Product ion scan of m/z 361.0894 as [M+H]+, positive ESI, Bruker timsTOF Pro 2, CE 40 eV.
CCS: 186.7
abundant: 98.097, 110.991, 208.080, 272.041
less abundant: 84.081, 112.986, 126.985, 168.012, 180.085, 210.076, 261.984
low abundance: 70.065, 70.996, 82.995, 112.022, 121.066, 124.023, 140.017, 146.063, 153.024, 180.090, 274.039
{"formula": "C14H20N2O5S2", "smiles": "CC1CCN(S(=O)(=O)c2ccc(C(=O)NC(C)C(=O)O)s2)CC1"}
